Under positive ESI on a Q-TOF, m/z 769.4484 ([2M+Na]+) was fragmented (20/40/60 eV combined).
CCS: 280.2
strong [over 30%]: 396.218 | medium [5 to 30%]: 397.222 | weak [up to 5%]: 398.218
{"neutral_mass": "373.2287", "formula": "C19H35NO4S"}
